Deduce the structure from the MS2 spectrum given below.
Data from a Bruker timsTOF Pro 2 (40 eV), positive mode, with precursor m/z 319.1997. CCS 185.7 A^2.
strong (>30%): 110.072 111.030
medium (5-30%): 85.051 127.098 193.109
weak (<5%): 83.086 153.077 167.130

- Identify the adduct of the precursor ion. [M+H]+
- Identify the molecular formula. C14H22N8O
- Can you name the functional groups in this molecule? urea
- Can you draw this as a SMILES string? O=C(NCCCc1nc[nH]n1)Nc1ncn(C2CCCCC2)n1
